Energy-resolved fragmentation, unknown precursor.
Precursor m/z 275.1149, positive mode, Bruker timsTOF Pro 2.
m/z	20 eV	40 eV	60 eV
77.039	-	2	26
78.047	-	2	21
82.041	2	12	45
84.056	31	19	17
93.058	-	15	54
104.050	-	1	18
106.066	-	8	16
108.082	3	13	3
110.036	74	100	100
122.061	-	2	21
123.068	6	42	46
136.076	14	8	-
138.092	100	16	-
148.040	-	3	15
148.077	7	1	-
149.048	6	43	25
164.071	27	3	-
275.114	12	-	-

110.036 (C4H4N3O+) becomes the base peak at high energy, while 138.092 (C8H12NO+) holds that role at low energy.
{"adduct": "[M+H]+", "fragments": "164.071 C9H10NO2+; 148.040 C8H6NO2+; 138.092 C8H12NO+; 136.076 C8H10NO+; 122.061 C7H8NO+; 110.036 C4H4N3O+; 108.082 C7H10N+; 106.066 C7H8N+", "formula": "C13H14N4O3", "smiles": "c1c(C)ccc(OC)c1NC(=O)C(=O)Nc1cc[nH]n1"}
